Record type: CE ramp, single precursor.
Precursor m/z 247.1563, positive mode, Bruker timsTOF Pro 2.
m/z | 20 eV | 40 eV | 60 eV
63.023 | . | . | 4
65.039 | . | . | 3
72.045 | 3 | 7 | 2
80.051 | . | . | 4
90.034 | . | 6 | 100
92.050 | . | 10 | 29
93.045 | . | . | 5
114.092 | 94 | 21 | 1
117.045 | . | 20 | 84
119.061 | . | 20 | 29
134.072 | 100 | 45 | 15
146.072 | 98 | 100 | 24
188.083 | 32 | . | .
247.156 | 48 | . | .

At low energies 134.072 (C7H8N3+) dominates the spectrum; 90.034 (C6H4N+) does so at high energies.
1. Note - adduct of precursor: [M+H]+
2. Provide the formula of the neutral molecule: C13H18N4O
3. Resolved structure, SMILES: CCCNC(=O)CCNc1nc(C)ccc1C#N
